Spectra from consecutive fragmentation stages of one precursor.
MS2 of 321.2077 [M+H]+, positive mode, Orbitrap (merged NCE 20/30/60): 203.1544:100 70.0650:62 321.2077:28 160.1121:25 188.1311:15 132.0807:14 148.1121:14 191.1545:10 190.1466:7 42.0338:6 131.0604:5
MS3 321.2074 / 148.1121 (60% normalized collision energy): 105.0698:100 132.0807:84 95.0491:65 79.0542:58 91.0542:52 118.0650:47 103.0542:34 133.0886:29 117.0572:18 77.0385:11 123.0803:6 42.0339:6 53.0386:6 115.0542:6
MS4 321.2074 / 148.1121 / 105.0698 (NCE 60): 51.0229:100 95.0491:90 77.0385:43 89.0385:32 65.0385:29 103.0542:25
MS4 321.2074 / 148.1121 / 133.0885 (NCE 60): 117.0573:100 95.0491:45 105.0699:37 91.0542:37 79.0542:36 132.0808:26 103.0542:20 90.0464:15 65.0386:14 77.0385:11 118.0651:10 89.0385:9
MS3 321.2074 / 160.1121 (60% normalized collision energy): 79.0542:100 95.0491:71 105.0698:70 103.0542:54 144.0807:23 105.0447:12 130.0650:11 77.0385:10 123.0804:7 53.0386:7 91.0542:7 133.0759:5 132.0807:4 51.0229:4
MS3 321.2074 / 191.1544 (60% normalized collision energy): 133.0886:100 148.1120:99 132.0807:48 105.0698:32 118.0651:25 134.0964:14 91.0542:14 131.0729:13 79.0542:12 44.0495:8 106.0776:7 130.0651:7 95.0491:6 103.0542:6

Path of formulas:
C20H25N4+, minus C10H11N3 gives C10H14N+, minus C2H5N gives C8H9+
C20H25N4+, minus C10H11N3 gives C10H14N+, minus CH3 gives C9H11N+
C20H25N4+, minus C9H11N3 gives C11H14N+
C20H25N4+, minus C8H6N2 gives C12H19N2+
What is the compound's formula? C20H24N4. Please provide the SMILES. Cc1ccc(N2CCN(Cc3nc4ccccc4[nH]3)CC2)cc1C.
